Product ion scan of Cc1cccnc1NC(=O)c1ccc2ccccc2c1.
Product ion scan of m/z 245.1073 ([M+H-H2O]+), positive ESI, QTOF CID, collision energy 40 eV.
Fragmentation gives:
{92.049, 999},
{90.033, 89},
{245.111, 57},
{65.037, 54}
